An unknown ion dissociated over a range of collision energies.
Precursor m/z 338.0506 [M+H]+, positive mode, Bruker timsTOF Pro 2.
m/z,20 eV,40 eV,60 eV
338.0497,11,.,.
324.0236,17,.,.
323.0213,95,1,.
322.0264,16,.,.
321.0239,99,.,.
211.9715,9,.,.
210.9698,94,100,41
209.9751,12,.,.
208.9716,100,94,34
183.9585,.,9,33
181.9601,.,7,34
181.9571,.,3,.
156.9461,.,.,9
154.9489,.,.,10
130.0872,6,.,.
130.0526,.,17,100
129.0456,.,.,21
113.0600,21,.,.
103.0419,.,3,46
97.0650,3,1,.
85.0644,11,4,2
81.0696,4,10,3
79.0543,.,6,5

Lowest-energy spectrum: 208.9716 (C8H6BrN2+) on top. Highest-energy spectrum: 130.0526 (C8H6N2+) on top.
Interpreted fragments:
321.0239 C14H14BrN2O2+; 208.9716 C8H6BrN2+; 181.9601 C7H5BrN+; 130.0526 C8H6N2+; 129.0456 C8H5N2+; 113.0600 C6H9O2+; 103.0419 C7H5N+; 85.0644 C5H9O+
Which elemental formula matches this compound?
C14H16BrN3O2
What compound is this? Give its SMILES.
N#Cc1cc(Br)ccc1NCC1(C(N)=O)CCOCC1
Identify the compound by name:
4-{[(4-bromo-2-cyanophenyl)amino]methyl}oxane-4-carboxamide
